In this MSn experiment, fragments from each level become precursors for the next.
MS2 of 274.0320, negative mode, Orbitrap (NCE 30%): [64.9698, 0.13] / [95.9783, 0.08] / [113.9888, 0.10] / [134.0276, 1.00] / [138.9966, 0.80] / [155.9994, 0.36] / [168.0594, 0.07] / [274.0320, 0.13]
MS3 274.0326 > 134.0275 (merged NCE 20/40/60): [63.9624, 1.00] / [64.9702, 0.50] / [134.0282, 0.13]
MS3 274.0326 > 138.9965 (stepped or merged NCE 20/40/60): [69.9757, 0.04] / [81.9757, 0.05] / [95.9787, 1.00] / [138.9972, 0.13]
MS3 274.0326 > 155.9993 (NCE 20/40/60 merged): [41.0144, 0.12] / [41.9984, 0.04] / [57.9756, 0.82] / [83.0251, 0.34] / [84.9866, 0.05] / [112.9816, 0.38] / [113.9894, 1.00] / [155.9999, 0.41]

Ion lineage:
C9H12N3O3S2- -(C5H4N2OS)-> C4H8NO2S-
C9H12N3O3S2- -(C4H9NO2S)-> C5H3N2OS-
So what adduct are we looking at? [M-H]-
Empirical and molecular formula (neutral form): C9H13N3O3S2
In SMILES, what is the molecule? CC(=O)Nc1ncc(S(=O)(=O)NCC2CC2)s1
